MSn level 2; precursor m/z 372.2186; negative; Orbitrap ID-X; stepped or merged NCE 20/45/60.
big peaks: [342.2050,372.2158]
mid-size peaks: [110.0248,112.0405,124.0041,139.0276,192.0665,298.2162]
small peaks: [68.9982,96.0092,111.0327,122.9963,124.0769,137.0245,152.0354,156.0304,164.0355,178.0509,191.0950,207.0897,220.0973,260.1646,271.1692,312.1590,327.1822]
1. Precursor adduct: [M-H]-
2. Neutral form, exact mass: 373.2253
3. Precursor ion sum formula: C22H30NO4-
4. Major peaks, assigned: 192.0665 C10H10NO3-, 139.0276 C6H5NO3-, 124.0041 C5H2NO3-, 112.0405 C5H6NO2-, 110.0248 C5H4NO2-
5. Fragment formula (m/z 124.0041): C5H2NO3-
6. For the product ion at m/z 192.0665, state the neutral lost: C12H20O
7. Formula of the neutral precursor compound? C22H31NO4
8. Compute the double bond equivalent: 8
9. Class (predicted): Pyrrolidines
10. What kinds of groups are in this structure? lactam; ketone; alcohol
11. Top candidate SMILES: CC=CC1C=CC2CC(C)CCC2C1(C)C(O)=C1C(=O)C(CO)N(C)C1=O
12. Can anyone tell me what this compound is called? Equisetin
